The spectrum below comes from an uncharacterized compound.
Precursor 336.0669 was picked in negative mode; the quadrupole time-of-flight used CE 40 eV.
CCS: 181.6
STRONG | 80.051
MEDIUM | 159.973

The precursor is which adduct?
[M-H]-
Exact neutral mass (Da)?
337.0749
Formula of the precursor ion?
C16H16Cl2N3O-
For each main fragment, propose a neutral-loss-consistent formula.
159.973 C6H4Cl2N-; 80.051 C5H6N-
What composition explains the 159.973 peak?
C6H4Cl2N-
Mass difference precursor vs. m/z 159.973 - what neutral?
C10H12N2O
Which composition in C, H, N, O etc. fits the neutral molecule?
C16H17Cl2N3O
Rings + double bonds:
9
Key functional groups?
amide; aniline nitrogen; nitrile; benzene ring; pyrrolidine; aryl chloride
Inferred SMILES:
N1(c2ccc(Cl)cc2Cl)CCC(NC(=O)C2(C#N)CCC2)C1
